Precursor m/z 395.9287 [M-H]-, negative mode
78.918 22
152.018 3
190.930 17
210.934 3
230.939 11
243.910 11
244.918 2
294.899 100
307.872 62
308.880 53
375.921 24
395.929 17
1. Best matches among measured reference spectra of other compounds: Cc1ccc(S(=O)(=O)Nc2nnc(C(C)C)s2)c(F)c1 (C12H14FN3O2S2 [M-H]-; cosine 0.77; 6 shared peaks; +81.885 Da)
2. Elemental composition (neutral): C11H10BrF2N3O2S2
3. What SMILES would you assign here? CC(C)c1nnc(NS(=O)(=O)c2cc(F)c(Br)cc2F)s1
4. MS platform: Bruker timsTOF Pro 2
5. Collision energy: stepped 20/40/60 eV
6. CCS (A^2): 232.7
